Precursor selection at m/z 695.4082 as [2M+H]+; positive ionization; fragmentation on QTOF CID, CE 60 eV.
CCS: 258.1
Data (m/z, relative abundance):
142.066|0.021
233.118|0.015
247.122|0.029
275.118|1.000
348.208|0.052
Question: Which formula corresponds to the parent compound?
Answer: C22H25N3O
Question: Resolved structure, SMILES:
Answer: Cc1ccc(NCc2cnc3ccccc3c2)cc1C(=O)N(C)C(C)C
